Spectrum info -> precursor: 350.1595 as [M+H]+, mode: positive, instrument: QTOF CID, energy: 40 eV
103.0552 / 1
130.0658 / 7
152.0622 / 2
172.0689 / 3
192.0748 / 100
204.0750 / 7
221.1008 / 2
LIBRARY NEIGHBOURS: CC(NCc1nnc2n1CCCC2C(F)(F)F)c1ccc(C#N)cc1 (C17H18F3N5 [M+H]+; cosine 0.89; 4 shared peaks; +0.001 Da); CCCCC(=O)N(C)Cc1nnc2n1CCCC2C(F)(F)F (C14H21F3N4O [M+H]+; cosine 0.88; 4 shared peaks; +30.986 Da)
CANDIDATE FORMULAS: C9H25F2N7OS2 (-2.2 ppm), C17H18F3N5 (+2.3 ppm), C10H24FN3O9 (+7.3 ppm), C14H27N3O3S2 (+8.1 ppm), C18H24ClN3O2 (-10.0 ppm); 54 CHNOPSFCl formulas within 10 ppm
FORMULA: C17H18F3N5
FRAGMENTS: 204.0750 C8H9F3N3+, 192.0748 C7H9F3N3+, 130.0658 C9H8N+
GROUPS: secondary amine; nitrile; benzene ring; trifluoromethyl
SMILES: CC(NCc1nnc2n1CC(C(F)(F)F)CC2)c1ccc(C#N)cc1
